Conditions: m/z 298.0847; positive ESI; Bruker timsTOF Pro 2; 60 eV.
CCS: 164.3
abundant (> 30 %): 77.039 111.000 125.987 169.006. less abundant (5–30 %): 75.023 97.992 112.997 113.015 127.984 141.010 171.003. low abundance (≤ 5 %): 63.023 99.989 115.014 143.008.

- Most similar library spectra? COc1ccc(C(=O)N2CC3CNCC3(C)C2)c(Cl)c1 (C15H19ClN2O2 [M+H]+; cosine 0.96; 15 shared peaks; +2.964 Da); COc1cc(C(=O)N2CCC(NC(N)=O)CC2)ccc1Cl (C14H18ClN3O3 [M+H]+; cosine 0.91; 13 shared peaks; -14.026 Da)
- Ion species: [M+H]+
- Calculate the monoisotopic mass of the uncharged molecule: 297.0768
- Neutral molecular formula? C14H16ClNO4
- Can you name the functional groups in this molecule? carboxylic acid; amide; methoxy; benzene ring; piperidine; aryl chloride
- Tentative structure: COc1ccc(C(=O)N2CCC(C(=O)O)CC2)c(Cl)c1
- Any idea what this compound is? 1-(2-chloro-4-methoxybenzoyl)piperidine-4-carboxylic acid
